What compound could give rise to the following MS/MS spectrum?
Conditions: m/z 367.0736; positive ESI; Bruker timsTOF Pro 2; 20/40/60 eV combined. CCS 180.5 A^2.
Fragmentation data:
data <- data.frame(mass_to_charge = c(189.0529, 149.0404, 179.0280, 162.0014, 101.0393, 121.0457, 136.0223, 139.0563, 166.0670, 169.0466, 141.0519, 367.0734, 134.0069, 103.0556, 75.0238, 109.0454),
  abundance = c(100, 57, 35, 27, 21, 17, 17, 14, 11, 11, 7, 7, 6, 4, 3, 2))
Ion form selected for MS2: [M+H]+. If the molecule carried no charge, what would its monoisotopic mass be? 366.0650. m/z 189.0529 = C9H8F3O+. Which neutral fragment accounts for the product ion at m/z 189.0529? C8H6N2OS. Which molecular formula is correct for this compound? C17H13F3N2O2S. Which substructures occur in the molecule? amide, benzene ring, thiazole, aryl fluoride. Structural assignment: CC(NC(=O)c1ccc2ncsc2c1)c1ccc(F)cc1OC(F)F. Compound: N-[(1S)-1-[2-(difluoromethoxy)-4-fluorophenyl]ethyl]-1,3-benzothiazole-6-carboxamide.
